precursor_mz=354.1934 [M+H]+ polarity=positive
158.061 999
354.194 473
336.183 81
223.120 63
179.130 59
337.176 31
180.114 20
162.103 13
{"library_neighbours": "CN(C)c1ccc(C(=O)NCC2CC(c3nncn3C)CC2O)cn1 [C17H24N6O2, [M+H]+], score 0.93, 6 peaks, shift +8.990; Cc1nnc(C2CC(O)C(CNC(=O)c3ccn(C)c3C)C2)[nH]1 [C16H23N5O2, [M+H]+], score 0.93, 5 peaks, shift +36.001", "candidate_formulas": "C10H25FN9O2P (+2.4 ppm), C19H23N5O2 (+2.7 ppm), C15H29ClFN3O3 (-5.7 ppm), C14H23F4N5O (+6.4 ppm); 33 CHNOPSFCl formulas within 10 ppm", "formula": "C19H23N5O2", "smiles": "Cn1cnnc1C1CC(O)C(CNC(=O)c2cn(C)c3ccccc23)C1", "instrument": "Bruker timsTOF Pro 2", "collision_energy": "20 eV", "ccs": "188.3"}
